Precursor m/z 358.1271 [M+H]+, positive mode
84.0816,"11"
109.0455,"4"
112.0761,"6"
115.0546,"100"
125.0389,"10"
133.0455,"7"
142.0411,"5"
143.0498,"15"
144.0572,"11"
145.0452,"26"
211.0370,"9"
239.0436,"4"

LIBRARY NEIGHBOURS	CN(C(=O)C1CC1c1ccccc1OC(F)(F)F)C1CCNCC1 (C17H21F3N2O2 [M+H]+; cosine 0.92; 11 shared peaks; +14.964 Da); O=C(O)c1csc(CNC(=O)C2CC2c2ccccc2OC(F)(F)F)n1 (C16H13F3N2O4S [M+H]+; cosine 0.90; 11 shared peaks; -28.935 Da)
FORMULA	C17H18F3NO4
DIAGNOSTIC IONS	84.0816 = tetrahydropyridinium (piperidine type)
SMILES	O=C(O)C1CCCN(C(=O)C2CC2c2ccccc2OC(F)(F)F)C1
NAME	1-{2-[2-(trifluoromethoxy)phenyl]cyclopropanecarbonyl}piperidine-3-carboxylic acid
INSTRUMENT	Bruker timsTOF Pro 2
COLLISION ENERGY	60 eV
CCS	173.3
